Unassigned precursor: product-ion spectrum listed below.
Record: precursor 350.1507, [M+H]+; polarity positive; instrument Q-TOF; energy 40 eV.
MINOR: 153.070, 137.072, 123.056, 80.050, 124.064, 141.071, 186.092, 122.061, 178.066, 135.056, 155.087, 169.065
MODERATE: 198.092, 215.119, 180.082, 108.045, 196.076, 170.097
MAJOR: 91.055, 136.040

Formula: C20H19N3O3
Smiles: c1ccccc1COc1cc(CNC(=O)c2ccc(C)[nH]c2=O)ccn1
Name: N-{[2-(benzyloxy)pyridin-4-yl]methyl}-6-methyl-2-oxo-1,2-dihydropyridine-3-carboxamide
